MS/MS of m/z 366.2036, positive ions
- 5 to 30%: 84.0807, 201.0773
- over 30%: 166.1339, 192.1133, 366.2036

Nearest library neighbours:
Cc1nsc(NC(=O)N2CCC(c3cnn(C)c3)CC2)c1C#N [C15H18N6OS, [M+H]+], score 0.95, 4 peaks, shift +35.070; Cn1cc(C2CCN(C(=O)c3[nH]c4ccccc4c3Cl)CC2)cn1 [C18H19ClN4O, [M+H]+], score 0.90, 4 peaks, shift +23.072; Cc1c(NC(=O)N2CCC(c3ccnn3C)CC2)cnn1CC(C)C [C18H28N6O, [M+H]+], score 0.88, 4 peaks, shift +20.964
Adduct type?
[M+H]+
Which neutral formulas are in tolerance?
C19H23N7O (-0.2 ppm), C17H33FNO2PS (+2.6 ppm), C16H24FN7O2 (-3.4 ppm); 20 CHNOPSFCl formulas within 5 ppm
Anyone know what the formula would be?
C19H23N7O
Precursor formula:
C19H24N7O+
Annotate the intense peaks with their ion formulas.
201.0773 C10H9N4O+; 192.1133 C10H14N3O+; 166.1339 C9H16N3+; 84.0807 C5H10N+
Any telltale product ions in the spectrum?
84.0807 = tetrahydropyridinium (piperidine type)
Structure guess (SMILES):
Cc1[nH]ncc1C1CCN(C(=O)Nc2cccc(-c3ncn(C)n3)c2)CC1
MS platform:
Orbitrap ID-X
CE:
NCE 20%
